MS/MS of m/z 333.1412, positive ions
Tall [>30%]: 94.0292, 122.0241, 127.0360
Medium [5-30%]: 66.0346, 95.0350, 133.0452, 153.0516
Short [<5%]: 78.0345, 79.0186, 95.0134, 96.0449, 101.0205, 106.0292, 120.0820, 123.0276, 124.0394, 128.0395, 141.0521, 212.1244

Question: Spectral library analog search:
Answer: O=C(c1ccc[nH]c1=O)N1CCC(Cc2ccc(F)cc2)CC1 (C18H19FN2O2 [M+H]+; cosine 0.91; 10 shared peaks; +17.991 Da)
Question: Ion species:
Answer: [M+H]+
Question: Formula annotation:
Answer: C18H18F2N2O2
Question: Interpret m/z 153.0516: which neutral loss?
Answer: C9H12N2O2
Question: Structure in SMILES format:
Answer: O=C(c1ccc(O)nc1)N1CCC(Cc2cccc(F)c2F)CC1
Question: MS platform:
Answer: Bruker timsTOF Pro 2
Question: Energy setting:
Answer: 60 eV
Question: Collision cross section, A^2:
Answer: 181.3
